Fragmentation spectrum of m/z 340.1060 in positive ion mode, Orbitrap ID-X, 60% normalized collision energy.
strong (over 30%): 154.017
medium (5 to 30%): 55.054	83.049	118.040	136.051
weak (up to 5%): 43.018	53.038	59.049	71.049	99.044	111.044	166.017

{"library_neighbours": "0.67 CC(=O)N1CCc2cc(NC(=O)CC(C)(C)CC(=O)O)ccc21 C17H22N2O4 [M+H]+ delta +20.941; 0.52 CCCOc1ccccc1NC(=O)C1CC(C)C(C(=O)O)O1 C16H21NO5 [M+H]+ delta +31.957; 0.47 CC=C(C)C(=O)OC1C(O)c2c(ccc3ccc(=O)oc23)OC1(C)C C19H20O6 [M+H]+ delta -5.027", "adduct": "[M+H]+", "formula": "C15H18ClN3O4", "fragments": "154.017 C6H5ClN3+; 118.040 C6H4N3+; 99.044 C5H7O2+; 83.049 C5H7O+; 55.054 C4H7+", "groups": "alcohol, pyrimidine, aryl chloride", "smiles": "C12OC(C)(C)OC1(C)C(CO)OC2n1ccc2c(Cl)ncnc21"}
